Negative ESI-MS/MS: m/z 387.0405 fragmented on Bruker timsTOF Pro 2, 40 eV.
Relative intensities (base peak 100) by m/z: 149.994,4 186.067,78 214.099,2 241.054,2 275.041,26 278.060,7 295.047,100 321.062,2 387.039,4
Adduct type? [M-H]-
Monoisotopic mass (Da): 388.0475
Identify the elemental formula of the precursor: C14H13F2N4O3S2-
Which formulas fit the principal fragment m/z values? 295.047 C12H9F2N4OS-, 275.041 C12H8FN4OS-, 149.994 C3H2F2N3S-
Assign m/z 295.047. C12H9F2N4OS-
Neutral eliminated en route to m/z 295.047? C2H4O2S
What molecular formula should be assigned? C14H14F2N4O3S2
Rings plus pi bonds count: 9
Structural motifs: amide, aniline nitrogen, sulfonamide, benzene ring
Predicted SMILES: Cc1cc(N2CCCS2(=O)=O)ccc1C(=O)Nc1nnc(C(F)F)s1
